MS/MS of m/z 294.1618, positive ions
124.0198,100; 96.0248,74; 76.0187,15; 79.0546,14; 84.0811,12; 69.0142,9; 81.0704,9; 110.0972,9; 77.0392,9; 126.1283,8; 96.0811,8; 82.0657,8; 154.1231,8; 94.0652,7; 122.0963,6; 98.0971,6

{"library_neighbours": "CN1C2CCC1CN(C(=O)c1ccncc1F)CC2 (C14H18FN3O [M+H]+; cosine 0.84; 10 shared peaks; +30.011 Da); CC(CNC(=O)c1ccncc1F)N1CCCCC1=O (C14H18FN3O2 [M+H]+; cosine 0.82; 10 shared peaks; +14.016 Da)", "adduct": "[M+H]+", "candidate_formulas": "C15H20FN3O2 (+1.9 ppm), C13H25FNO3P (-3.7 ppm), C8H17F2N9O (+7.2 ppm); 14 CHNOPSFCl formulas within 10 ppm", "formula": "C15H20FN3O2", "fragments": "124.0198 C6H3FNO+, 96.0248 C5H3FN+, 84.0811 C5H10N+, 79.0546 C6H7+, 76.0187 C5H2N+", "smiles": "O=C(NCC1CN2CCCCC2CO1)c1ccncc1F", "instrument": "Bruker timsTOF Pro 2", "collision_energy": "60 eV", "ccs": "171.6"}
